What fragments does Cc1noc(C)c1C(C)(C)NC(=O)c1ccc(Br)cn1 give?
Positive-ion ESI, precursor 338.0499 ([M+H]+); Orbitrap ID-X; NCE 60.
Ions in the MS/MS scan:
43.018 22
56.049 11 C3H6N+
79.054 8
81.057 10
96.081 100 C6H10N+
138.091 10 C8H12NO+
173.955 48
201.950 14
